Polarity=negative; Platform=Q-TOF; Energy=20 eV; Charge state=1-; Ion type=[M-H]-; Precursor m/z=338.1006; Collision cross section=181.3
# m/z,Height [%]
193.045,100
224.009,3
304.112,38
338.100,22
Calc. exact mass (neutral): 339.1075. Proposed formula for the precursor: C15H20N3O2S2-. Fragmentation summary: 224.009 C9H8N2OS2-, 193.045 C9H9N2OS-. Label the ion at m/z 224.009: C9H8N2OS2-. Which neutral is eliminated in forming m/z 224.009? C6H12NO. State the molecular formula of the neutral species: C15H21N3O2S2. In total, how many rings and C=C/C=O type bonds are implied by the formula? 7. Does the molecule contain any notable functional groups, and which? amide, thioether, thiophene, pyrimidine. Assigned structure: Cc1sc2nc(CSCC(=O)NC(C)(C)C)[nH]c(=O)c2c1C.
